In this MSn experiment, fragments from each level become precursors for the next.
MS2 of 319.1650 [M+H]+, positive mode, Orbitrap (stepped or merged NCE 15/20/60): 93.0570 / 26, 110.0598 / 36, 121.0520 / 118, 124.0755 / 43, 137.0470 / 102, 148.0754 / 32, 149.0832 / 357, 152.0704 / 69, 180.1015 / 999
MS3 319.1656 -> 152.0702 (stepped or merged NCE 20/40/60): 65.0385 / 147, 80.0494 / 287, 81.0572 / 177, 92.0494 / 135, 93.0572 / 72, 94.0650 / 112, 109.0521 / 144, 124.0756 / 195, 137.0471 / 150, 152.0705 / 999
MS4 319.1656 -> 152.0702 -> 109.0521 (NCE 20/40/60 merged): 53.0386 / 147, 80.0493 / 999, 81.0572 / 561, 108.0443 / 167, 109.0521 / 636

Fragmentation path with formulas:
C17H23N2O4+ -(C9H13NO2)-> C8H10NO2+ -(C2H3O)-> C6H7NO+
{"formula": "C17H22N2O4", "smiles": "COc1cc(N)ccc1OCCCOc1ccc(N)cc1OC"}
